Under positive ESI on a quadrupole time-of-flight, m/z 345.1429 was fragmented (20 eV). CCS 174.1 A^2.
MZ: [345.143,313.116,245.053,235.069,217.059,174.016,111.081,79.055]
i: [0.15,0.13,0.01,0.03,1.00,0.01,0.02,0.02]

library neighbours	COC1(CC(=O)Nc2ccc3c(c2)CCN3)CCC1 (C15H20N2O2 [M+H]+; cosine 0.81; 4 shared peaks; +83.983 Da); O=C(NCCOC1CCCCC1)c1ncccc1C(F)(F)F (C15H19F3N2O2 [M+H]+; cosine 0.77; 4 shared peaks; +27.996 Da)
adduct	[M+H]+
formula	C16H19F3N2O3
fragments	313.116 C15H16F3N2O2+, 217.059 C9H8F3N2O+
smiles	COC1CCC2OCCN(C(=O)c3ccc(C(F)(F)F)cn3)C2C1
